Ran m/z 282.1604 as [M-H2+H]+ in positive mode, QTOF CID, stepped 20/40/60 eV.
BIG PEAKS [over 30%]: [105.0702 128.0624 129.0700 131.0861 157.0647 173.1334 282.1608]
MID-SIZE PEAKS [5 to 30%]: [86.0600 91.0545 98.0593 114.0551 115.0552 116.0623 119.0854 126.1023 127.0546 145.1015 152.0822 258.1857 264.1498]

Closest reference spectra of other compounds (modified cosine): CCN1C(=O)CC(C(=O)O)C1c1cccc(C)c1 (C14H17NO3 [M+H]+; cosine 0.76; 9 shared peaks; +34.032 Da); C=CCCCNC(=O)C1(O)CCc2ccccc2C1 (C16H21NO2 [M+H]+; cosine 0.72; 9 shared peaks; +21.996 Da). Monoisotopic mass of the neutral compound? 283.1685. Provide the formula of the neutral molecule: C17H21N3O. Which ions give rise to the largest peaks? 157.0647 C11H9O+; 131.0861 C10H11+; 129.0700 C10H9+; 128.0624 C10H8+; 105.0702 C8H9+. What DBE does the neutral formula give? 9. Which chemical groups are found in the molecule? amide; benzene ring; pyrazole. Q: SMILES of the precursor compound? CCc1n[nH]c(NC(=O)C2CCc3ccccc3C2)c1C. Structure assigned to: N-(3-ethyl-4-methyl-1H-pyrazol-5-yl)-1,2,3,4-tetrahydronaphthalene-2-carboxamide.
